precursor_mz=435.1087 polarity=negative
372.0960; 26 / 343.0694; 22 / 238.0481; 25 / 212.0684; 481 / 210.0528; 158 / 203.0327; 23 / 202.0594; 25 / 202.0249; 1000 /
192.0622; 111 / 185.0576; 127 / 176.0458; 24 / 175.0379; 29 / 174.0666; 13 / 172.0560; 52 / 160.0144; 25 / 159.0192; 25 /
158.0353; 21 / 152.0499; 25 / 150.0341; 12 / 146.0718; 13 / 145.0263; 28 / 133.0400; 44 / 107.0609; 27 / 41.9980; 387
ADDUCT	[M-H]-
FORMULA	C20H16F4N4O3
PRECURSOR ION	C20H15F4N4O3-
FRAGMENTS	212.0684 C11H9F3N-; 210.0528 C11H7F3N-; 41.9980 CNO-
SMILES	Cc1cc(C(=O)N2CCC(F)(c3cccc(C(F)(F)F)c3)C2)nc2[nH]c(=O)[nH]c(=O)c12
INSTRUMENT	Orbitrap ID-X
COLLISION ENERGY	NCE 60%
